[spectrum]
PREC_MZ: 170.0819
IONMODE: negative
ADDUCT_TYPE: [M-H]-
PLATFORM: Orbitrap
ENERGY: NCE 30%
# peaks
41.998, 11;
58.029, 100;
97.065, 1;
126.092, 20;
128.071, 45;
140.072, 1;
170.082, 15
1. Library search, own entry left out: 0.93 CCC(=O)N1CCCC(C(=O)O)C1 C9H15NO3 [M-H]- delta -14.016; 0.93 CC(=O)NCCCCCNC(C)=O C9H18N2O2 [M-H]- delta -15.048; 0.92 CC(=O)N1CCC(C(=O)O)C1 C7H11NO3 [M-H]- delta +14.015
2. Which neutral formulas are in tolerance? C8H13NO3 (-2.1 ppm)
3. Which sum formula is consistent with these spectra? C8H13NO3
4. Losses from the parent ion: C2H2O (ketene) to 128.071, CO2 (carbon dioxide) to 126.092
5. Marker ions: 41.998 = cyanate
6. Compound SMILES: CC(=O)N1CCC(C)(C(=O)O)C1
7. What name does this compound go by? 1-acetyl-3-methylpyrrolidine-3-carboxylic acid
